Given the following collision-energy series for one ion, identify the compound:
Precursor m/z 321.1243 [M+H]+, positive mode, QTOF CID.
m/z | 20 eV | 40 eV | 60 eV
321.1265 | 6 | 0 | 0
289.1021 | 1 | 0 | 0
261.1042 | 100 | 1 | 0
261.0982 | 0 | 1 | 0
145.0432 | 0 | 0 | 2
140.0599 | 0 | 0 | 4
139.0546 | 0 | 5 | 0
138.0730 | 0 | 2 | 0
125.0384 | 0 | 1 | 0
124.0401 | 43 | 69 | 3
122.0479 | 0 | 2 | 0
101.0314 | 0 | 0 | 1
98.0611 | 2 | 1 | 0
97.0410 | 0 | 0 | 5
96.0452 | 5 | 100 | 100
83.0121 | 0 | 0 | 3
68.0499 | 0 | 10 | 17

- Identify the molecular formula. C16H17FN2O4
- Assigned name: methyl 2-[(2,4-dimethyl-1,3-oxazol-5-yl)formamido]-3-(4-fluorophenyl)propanoate
- What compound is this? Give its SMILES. C(Cc1ccc(F)cc1)(NC(=O)c1oc(C)nc1C)C(=O)OC
